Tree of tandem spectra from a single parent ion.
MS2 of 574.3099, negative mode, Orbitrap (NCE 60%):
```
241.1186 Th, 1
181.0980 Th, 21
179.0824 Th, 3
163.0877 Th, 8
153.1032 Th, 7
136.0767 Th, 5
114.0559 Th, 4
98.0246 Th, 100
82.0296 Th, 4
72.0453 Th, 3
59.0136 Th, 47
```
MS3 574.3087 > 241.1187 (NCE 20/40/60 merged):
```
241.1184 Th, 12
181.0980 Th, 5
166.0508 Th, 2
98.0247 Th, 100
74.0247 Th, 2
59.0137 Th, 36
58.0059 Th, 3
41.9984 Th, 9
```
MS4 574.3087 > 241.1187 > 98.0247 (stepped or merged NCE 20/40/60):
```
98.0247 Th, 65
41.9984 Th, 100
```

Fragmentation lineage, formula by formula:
C25H44N5O10- -(C14H27N3O6)-> C11H17N2O4- -(C7H13NO2)-> C4H4NO2-
Give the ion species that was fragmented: [M-H]-
From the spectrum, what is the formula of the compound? C25H45N5O10
Annotated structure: CC(=O)N(O)CCCCCNC(=O)CCC(=O)N(O)CCCCCNC(=O)CCC(=O)N(O)CCCCC(=O)O
Q: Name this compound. MFO-1
